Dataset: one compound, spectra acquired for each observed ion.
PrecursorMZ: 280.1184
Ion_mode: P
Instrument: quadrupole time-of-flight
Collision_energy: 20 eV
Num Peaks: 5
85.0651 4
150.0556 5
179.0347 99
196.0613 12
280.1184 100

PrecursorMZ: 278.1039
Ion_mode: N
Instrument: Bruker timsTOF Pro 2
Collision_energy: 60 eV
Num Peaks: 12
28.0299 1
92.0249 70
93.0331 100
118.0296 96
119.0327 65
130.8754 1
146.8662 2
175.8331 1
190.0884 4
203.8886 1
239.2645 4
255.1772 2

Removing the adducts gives 279.1111 from 280.1184 as [M+H]+; 279.1112 from 278.1039 as [M-H]-.
FORMULA	C14H17NO5
FRAGMENTS	from the [M+H]+ precursor, 196.0613 C9H10NO4+, 179.0347 C9H7O4+, 150.0556 C8H8NO2+, 85.0651 C5H9O+
NAME	2-{3-[(3-methyloxolan-3-yl)carbamoyl]phenoxy}acetic acid
SMILES	c1c(OCC(=O)O)cccc1C(=O)NC1(C)CCOC1
